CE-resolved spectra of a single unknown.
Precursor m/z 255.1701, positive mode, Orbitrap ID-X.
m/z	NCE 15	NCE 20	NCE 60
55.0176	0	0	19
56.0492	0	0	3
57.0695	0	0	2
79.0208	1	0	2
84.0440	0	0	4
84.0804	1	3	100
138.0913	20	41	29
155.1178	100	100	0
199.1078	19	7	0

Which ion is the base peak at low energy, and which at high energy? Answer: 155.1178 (C8H15N2O+) and 84.0804 (C5H10N+), respectively.
ADDUCT: [M+H]+
FRAGMENTS: 199.1078 C9H15N2O3+; 155.1178 C8H15N2O+; 138.0913 C8H12NO+; 84.0804 C5H10N+; 55.0176 C3H3O+
FORMULA: C13H22N2O3
SMILES: C=CC(=O)N1CCCC(NC(=O)OC(C)(C)C)C1
